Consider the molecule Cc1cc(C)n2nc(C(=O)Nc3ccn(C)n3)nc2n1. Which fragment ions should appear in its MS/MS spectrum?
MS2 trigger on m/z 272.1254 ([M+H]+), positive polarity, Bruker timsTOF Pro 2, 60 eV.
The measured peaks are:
mass: 254.114; 175.062; 174.078; 149.083; 134.046; 124.051; 120.056; 109.051; 107.061; 106.041; 96.056; 95.061; 93.045; 81.045; 80.050; 79.029
Abund: 14; 9; 10; 43; 6; 100; 16; 6; 49; 15; 52; 9; 14; 8; 9; 7
label: C12H12N7+; C8H7N4O+; C8H8N5+; C7H9N4+; -; C5H6N3O+; -; -; -; C5H4N3+; C4H6N3+; -; -; C4H5N2+; -; C4H3N2+
Ion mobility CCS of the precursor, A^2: 163.0
